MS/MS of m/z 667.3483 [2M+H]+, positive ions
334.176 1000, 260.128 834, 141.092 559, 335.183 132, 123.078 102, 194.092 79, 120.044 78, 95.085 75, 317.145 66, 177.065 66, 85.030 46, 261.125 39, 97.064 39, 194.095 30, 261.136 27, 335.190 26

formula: C17H23N3O4
precursor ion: C34H47N6O8+
rdbe: 8
smiles: NC(=O)CNC(=O)c1ccc(NC(=O)CCC2CCCCO2)cc1
instrument: Bruker timsTOF Pro 2
collision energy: stepped 20/40/60 eV
ccs: 264.7
